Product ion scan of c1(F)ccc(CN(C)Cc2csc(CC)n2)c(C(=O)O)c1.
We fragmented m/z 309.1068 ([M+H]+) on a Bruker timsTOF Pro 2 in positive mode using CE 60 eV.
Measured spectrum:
Large: 153.035 [C8H6FO2+]; 126.038; 97.045 [C6H6F+]; 77.039; 70.996. Medium: 151.019 [C8H4FO2+]; 137.040 [C8H6FO+]; 125.041 [C7H6FO+]; 123.024 [C7H4FO+]; 109.045 [C7H6F+]; 95.030 [C6H4F+]. Small: 164.050 [C9H7FNO+]; 146.054; 128.053 [C6H10NS+]; 114.037 [C5H8NS+]; 113.029 [C5H7NS+]; 111.091; 105.035; 75.024.
Ion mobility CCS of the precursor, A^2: 164.8
